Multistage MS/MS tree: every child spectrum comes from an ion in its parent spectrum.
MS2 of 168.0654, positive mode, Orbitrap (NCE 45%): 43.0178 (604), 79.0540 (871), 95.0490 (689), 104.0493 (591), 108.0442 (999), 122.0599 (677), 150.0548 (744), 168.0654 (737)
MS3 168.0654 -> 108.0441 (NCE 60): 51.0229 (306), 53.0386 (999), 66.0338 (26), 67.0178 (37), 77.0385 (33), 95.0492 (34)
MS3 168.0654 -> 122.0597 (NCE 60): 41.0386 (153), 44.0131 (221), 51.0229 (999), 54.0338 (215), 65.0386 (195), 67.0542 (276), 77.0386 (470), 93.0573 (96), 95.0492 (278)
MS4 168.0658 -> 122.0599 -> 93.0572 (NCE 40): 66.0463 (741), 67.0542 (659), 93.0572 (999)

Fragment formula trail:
C8H10NO3+ -(C2H4O2)-> C6H6NO+
C8H10NO3+ -(CH2O2)-> C7H8NO+ -(CHO)-> C6H7N+
adduct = [M+H]+
formula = C8H9NO3
smiles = Cc1cc(=O)[nH]c(C)c1C(=O)O
